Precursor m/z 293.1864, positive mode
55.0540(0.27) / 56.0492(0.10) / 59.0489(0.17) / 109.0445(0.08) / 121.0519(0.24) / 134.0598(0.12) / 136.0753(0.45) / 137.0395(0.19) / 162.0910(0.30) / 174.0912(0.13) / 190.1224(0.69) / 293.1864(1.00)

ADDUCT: [M+H]+
NEUTRAL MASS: 292.1787
CANDIDATE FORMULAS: C16H24N2O3 (+1.5 ppm), C14H26F2N2S (+2.2 ppm), C14H29O4P (-4.2 ppm), C11H25ClN6O (+4.4 ppm); 7 CHNOPSFCl formulas within 5 ppm
FORMULA: C16H24N2O3
FRAGMENTS: 190.1224 C12H16NO+; 174.0912 C11H12NO+; 162.0910 C10H12NO+; 136.0753 C8H10NO+; 134.0598 C8H8NO+; 121.0519 C7H7NO+; 59.0489 C3H7O+; 55.0540 C4H7+
GROUPS: amide; methoxy; aniline nitrogen; benzene ring; piperidine
SMILES: COc1ccccc1N1CCC(NC(=O)C(C)OC)CC1
INSTRUMENT: Orbitrap ID-X
COLLISION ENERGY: merged NCE 20/45/60
